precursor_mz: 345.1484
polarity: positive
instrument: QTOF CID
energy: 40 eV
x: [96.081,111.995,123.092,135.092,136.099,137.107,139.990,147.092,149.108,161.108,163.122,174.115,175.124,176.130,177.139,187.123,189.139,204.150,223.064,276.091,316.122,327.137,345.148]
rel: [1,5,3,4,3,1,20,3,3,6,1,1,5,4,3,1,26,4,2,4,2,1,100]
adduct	[M+H]+
candidate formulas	C18H21ClN4O (+2.1 ppm), C13H18F6N4 (-7.1 ppm), C15H25ClN4OS (-7.7 ppm); 70 CHNOPSFCl formulas within 10 ppm
formula	C18H21ClN4O
fragments	189.139 C12H17N2+, 175.124 C11H15N2+, 161.108 C10H13N2+, 139.990 C6H3ClNO+, 111.995 C5H3ClN+
rdbe	10
smiles	O=C(c1cncc(Cl)c1)N1CCCC(c2ncc3n2CCCC3)C1
name	3-chloro-5-(3-{5H,6H,7H,8H-imidazo[1,5-a]pyridin-3-yl}piperidine-1-carbonyl)pyridine
